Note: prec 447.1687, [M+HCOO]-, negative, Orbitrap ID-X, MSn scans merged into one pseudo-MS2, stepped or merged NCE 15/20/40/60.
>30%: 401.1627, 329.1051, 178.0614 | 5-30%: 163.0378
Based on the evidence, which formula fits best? C20H23FN4O4
SMILES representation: COCCCn1c(C(=O)Nc2ccc(C)c(F)c2)cc2c(=O)n(C)c(=O)n(C)c21
